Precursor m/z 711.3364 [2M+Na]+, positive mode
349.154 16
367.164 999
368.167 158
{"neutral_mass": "344.1736", "formula": "C19H24N2O4", "fragments": "367.164 C19H24N2NaO4+", "instrument": "Bruker timsTOF Pro 2", "collision_energy": "20/40/60 eV combined", "ccs": "264.2"}
